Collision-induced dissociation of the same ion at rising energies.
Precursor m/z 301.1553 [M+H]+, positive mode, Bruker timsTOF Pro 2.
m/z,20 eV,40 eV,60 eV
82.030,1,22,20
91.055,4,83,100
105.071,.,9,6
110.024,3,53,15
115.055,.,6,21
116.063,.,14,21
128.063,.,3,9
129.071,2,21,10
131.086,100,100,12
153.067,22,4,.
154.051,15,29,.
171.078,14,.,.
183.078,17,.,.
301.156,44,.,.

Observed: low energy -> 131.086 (C10H11+) base peak; high energy -> 91.055 (C7H7+) base peak.
List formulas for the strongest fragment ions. 183.078 C8H11N2O3+; 171.078 C7H11N2O3+; 154.051 C7H8NO3+; 153.067 C7H9N2O2+; 131.086 C10H11+; 129.071 C10H9+; 116.063 C9H8+; 115.055 C9H7+
Determine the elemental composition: C17H20N2O3
Q: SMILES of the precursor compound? Cc1cc(C(=O)N2CCOC(CCc3ccccc3)C2)on1
Known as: 4-(3-methyl-1,2-oxazole-5-carbonyl)-2-(2-phenylethyl)morpholine
